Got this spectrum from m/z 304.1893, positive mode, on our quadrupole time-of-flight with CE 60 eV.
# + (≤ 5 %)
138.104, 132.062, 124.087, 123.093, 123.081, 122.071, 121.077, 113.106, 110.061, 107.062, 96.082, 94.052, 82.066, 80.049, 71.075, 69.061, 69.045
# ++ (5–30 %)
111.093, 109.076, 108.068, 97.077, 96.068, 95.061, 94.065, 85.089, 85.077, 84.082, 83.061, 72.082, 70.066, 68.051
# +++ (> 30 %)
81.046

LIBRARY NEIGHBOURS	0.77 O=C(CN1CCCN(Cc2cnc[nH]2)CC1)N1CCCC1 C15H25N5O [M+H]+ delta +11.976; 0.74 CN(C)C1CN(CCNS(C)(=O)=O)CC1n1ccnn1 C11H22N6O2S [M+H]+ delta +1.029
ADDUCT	[M+H]+
FORMULA	C14H21N7O
FRAGMENTS	84.082 C5H10N+; 81.046 C4H5N2+; 70.066 C4H8N+
GROUPS	amide; tertiary amine; pyrrolidine; pyrazole
NAME	1-[(3R,4S)-3-(dimethylamino)-4-(1H-1,2,3-triazol-1-yl)pyrrolidin-1-yl]-3-(1H-pyrazol-4-yl)propan-1-one
SMILES	C(=O)(CCc1cn[nH]c1)N1CC(N(C)C)C(n2ccnn2)C1
